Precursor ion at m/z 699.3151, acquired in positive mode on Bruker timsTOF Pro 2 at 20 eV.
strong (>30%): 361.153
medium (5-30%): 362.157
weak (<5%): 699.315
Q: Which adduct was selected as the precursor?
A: [2M+Na]+
Q: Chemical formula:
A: C20H22N2O3
Q: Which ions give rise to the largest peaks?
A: 361.153 C20H22N2NaO3+
